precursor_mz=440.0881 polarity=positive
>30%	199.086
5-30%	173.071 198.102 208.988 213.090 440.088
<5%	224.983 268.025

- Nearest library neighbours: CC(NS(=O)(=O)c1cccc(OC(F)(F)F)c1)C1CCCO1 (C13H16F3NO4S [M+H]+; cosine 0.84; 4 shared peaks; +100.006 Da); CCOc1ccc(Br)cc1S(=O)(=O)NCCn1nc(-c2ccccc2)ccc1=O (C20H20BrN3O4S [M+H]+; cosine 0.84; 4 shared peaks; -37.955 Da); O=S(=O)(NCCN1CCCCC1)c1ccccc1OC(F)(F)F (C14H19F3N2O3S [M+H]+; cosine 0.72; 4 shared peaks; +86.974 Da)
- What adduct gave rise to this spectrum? [M+H]+
- Which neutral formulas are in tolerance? C12H24F2N3O6PS2 (-0.9 ppm), C19H16F3N3O4S (-1.2 ppm), C19H20Cl2FN5S (+1.8 ppm), C20H17F4N3S2 (+1.9 ppm); 146 CHNOPSFCl formulas within 5 ppm
- MolecularFormula: C19H16F3N3O4S
- Main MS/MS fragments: 268.025 C9H9F3NO3S+, 208.988 C7H4F3O2S+, 199.086 C12H11N2O+, 198.102 C12H12N3+, 173.071 C10H9N2O+
- Proposed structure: O=c1ccc(-c2ccccc2)nn1CCNS(=O)(=O)c1ccc(OC(F)(F)F)cc1
- MS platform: Orbitrap ID-X
- CE: NCE 30%
